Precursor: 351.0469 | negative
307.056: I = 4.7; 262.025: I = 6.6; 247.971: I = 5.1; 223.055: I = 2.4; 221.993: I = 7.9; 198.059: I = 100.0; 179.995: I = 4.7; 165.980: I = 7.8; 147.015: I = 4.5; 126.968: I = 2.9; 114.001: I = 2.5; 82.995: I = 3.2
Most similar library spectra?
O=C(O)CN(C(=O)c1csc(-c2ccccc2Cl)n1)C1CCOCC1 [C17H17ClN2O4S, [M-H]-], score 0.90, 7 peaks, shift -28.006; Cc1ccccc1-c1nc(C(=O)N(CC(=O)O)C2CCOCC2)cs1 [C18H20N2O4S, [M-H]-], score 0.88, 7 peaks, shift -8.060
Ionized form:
[M-H]-
What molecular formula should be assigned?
C15H16N2O4S2
What's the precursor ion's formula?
C15H15N2O4S2-
Product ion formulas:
307.056 C14H15N2O2S2-, 247.971 C10H4N2O2S2-, 221.993 C9H6N2OS2-, 165.980 C7H4NS2-, 82.995 C4H3S-
Top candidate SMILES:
O=C(O)CN(C(=O)c1csc(-c2cccs2)n1)C1CCOCC1
Which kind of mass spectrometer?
Bruker timsTOF Pro 2
Energy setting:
40 eV
Collision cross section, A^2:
188.3
